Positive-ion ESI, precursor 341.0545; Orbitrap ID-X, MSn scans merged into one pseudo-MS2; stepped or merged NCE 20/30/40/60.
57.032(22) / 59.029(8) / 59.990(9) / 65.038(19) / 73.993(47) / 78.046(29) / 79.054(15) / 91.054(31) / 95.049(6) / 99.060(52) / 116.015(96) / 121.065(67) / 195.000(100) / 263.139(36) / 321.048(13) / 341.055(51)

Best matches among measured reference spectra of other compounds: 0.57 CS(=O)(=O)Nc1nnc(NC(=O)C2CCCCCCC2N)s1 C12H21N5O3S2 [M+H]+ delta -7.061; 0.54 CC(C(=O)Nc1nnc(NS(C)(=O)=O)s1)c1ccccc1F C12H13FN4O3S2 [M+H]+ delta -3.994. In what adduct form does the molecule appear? [M+H]+. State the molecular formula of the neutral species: C10H14F2N4O3S2. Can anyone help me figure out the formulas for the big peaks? 195.000 C3H7N4O2S2+, 99.060 C6H8F+, 65.038 C5H5+. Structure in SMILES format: CS(=O)(=O)Nc1nnc(NC(=O)C2CCCC(F)(F)C2)s1.
